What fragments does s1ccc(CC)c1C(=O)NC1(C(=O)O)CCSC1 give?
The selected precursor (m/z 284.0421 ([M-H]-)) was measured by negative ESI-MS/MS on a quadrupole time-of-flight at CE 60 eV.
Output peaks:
82.996,88 C4H3S-
85.010,7 C4H5S-
96.003,19 C5H4S-
111.027,100 C6H7S-
CCS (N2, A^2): 164.9
